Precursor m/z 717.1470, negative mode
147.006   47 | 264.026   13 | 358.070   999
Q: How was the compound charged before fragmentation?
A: [2M-H]-
Q: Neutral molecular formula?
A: C19H12F3NO3
Q: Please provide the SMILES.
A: c1ccc(NC(=O)c2cc(F)c(F)c(O)c2F)c(Oc2ccccc2)c1
Q: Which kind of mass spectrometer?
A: Bruker timsTOF Pro 2
Q: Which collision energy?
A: stepped 20/40/60 eV
Q: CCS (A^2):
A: 239.9
